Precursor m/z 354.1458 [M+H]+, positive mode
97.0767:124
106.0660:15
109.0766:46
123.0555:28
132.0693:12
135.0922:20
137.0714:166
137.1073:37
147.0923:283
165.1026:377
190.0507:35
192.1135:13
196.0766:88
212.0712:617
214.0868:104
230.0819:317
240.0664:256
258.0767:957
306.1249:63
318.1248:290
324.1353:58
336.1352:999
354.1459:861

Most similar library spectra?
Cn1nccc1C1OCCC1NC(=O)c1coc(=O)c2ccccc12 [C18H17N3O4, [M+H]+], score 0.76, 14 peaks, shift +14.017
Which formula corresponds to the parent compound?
C19H19N3O4
Proper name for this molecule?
N-[(2R,3S)-2-(1,3-dimethyl-1H-pyrazol-4-yl)oxolan-3-yl]-1-oxo-1H-isochromene-4-carboxamide
Structure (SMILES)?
Cc1nn(C)cc1C1OCCC1NC(=O)c1coc(=O)c2ccccc12
Instrument:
Bruker timsTOF Pro 2
Which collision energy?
20 eV
Collision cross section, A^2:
181.6
